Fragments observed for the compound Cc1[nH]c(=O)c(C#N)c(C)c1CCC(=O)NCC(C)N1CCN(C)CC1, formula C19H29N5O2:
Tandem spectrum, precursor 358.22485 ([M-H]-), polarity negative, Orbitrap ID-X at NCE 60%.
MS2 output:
m/z: 41.00283,41.99808,58.02928,71.04973,98.06065,147.05575,159.05571,160.06356,173.07130,174.06647,192.05335,201.06540
rel_int: 0.035,0.172,0.070,0.033,0.201,0.397,0.408,1.000,0.143,0.023,0.039,0.023
assignment: C2HO-,CNO-,C2H4NO-,C4H7O-,C5H8NO-,C8H7N2O-,C9H7N2O-,-,C10H9N2O-,C9H8N3O-,-,-
